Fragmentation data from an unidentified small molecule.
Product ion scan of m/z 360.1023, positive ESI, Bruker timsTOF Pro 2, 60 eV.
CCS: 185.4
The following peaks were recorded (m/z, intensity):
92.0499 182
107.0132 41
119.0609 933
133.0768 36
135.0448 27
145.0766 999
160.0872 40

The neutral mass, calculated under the [M+H]+ assumption, is 360.1023 - 1.0073 = 359.0950 Da.
Mass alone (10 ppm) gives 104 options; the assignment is C17H17N3O4S, error +2.9 ppm, RDBE 11.
Diagnostic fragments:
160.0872 C9H10N3+, loss of C8H8O4S
145.0766 C9H9N2+, loss of C8H9NO4S
133.0768 C8H9N2+, loss of C9H9NO4S
119.0609 C7H7N2+, loss of C10H11NO4S
107.0132 C6H3O2+, loss of C11H15N3O2S
Which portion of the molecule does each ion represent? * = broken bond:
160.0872 *NCc1cn2ccc(C)cc2n1
145.0766 *Cc1cn2ccc(C)cc2n1
133.0768 *c1cn2ccc(C)cc2n1
119.0609 *c1ccn2cc(*)nc2c1
Hence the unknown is Cc1ccn2cc(CNS(=O)(=O)c3ccc4c(c3)OCCO4)nc2c1, corresponding to C17H17N3O4S.
